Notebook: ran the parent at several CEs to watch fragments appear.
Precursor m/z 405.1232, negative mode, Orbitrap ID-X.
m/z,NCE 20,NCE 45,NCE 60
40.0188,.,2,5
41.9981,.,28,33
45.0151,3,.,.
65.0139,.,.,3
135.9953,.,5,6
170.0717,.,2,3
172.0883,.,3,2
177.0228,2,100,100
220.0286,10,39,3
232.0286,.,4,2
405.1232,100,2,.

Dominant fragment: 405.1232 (C21H18ClN6O-) at low energy, 177.0228 (C9H6ClN2-) at high energy.
Adduct	[M-H]-
Formula	C21H19ClN6O
Smiles	O=C(c1cc(-c2ccc(Cl)cc2)n[nH]1)N1CCCC(c2nnc3ccccn23)C1
